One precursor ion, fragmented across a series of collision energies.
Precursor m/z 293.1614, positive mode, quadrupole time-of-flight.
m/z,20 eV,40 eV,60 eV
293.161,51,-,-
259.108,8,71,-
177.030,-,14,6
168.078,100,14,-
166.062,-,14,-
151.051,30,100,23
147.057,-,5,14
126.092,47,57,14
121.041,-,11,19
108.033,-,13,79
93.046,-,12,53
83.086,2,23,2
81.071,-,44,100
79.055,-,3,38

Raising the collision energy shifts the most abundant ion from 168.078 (C7H10N3O2+) to 81.071 (C6H9+).
{"adduct": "[M+H]+", "fragments": "259.108 C14H15N2O3+; 177.030 C8H5N2O3+; 168.078 C7H10N3O2+; 166.062 C7H8N3O2+; 151.051 C7H7N2O2+; 147.057 C8H7N2O+; 126.092 C7H12NO+; 121.041 C6H5N2O+", "formula": "C14H20N4O3", "smiles": "COc1ncc(NC(=O)C2CCCC(N)C2)cc1C(N)=O", "name": "5-(3-aminocyclohexaneamido)-2-methoxypyridine-3-carboxamide"}
